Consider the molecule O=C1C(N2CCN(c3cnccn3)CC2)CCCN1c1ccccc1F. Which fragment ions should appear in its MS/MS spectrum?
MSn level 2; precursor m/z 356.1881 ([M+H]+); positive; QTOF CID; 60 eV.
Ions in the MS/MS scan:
79.030 30
95.030 10
95.061 15
120.056 14
122.041 66
122.072 38
133.064 14
147.068 8
148.088 100
149.084 36
162.072 10
164.088 100
CCS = 187.2
